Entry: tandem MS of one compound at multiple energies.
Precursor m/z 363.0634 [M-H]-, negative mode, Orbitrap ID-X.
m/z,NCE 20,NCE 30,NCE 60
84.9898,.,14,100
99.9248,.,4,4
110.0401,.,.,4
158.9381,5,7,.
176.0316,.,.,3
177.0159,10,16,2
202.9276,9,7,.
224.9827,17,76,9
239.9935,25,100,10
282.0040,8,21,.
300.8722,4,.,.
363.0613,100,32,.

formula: C14H15F3N2O4S
smiles: N(CC(O)c1cccn1C)S(=O)(=O)c1ccc(OC(F)(F)F)cc1
